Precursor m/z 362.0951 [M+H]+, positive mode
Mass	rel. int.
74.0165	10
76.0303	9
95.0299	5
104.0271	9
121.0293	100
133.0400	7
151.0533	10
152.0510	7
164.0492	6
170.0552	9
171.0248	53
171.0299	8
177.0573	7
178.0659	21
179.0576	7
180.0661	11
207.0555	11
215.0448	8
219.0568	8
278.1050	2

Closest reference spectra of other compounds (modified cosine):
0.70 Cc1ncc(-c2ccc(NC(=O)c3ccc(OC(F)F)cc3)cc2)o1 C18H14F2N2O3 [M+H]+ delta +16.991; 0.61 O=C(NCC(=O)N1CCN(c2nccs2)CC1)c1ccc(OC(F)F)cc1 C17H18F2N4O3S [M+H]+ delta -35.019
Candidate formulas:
C17H13F2N3O4 (+1.1 ppm), C12H11N9O5 (-1.4 ppm), C10H16FN9OS2 (-6.9 ppm), C15H12F5N3O2 (+7.9 ppm), C8H16F5N3O7 (-8.4 ppm); 114 CHNOPSFCl formulas within 10 ppm
Provide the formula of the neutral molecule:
C17H13F2N3O4
Note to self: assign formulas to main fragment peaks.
171.0248 C8H5F2O2+; 152.0510 C8H7FNO+; 133.0400 C7H5N2O+
Putative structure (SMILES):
COC(=O)c1n[nH]c2ccc(NC(=O)c3ccc(OC(F)F)cc3)cc12
Instrument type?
Bruker timsTOF Pro 2
CE:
60 eV
Collision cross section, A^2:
291.9
